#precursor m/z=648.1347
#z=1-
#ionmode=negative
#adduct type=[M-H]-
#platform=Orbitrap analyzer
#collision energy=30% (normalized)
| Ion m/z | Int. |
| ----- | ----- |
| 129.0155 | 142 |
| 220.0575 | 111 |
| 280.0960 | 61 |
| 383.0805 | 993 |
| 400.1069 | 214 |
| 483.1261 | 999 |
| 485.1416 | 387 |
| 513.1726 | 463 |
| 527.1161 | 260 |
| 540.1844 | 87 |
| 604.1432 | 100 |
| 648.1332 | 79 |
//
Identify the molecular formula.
C31H25F2N5O7S
Putative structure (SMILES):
Fc1cc(F)cc(Oc2cc(Nc3c(S(=O)(=O)NC4CC4)cnc4cc(-c5cnc(OC)nc5OC)ccc34)cc(C(=O)O)c2)c1
